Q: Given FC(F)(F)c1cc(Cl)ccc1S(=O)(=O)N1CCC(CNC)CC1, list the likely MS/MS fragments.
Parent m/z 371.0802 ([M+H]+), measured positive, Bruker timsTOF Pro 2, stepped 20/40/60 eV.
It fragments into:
HIGH [>30%]: 178.988 / 340.039 / 371.080
MID [5-30%]: 96.081 / 97.089 / 175.984 / 242.949 / 251.969
LOW [<5%]: 82.066 / 84.081 / 271.976
